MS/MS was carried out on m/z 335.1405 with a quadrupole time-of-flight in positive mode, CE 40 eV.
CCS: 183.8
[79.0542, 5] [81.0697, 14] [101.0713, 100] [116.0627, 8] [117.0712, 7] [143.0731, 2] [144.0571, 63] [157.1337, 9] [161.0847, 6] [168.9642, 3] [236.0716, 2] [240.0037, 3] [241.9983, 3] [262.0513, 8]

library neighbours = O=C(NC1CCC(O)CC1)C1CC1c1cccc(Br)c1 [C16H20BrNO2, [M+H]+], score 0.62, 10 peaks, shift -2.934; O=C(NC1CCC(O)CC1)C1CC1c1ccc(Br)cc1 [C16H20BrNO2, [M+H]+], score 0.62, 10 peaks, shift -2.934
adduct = [M+Na]+
formula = C15H24N2O3S
groups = sulfone; urea; benzene ring
smiles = C(C)(C)(C)NC(=O)NC(C)CS(=O)(=O)c1ccc(C)cc1
